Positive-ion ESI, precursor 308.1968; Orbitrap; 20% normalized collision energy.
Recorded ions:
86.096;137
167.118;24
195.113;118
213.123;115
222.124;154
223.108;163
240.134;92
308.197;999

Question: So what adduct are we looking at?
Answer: [M+H]+
Question: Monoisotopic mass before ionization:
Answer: 307.1896
Question: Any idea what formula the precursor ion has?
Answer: C16H26N3O3+
Question: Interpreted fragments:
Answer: 240.134 C11H18N3O3+, 223.108 C11H15N2O3+, 222.124 C11H16N3O2+, 195.113 C10H15N2O2+, 86.096 C5H12N+
Question: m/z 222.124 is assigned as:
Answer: C11H16N3O2+
Question: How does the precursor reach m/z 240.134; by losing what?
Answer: C5H8
Question: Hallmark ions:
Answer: 86.096 = leucine/isoleucine immonium
Question: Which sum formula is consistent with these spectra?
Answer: C16H25N3O3
Question: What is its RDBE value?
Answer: 6
Question: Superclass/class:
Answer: Organic acids and derivatives > Carboxylic acids and derivatives > Amino acids, peptides, and analogues
Question: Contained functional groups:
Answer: amide, imide, urea
Question: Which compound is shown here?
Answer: N-cyclopentyl-2-(6-methyl-2,4-dioxo-1,3-diazaspiro(4.5)decan-3-yl)acetamide
Question: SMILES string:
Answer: C1CCCC2(NC(=O)N(CC(=O)NC3CCCC3)C2=O)C1C
